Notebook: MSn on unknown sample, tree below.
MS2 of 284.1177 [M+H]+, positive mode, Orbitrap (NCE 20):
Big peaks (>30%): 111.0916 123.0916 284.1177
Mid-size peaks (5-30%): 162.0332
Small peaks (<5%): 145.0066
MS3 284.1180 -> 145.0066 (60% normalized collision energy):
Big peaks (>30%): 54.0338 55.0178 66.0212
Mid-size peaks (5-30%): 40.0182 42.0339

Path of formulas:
C11H18N5O2S+ -(C7H13N3)-> C4H5N2O2S+
Empirical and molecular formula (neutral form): C11H17N5O2S. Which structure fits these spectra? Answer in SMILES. Cc1nn(C)c(C)c1CNS(=O)(=O)c1ccnn1C.
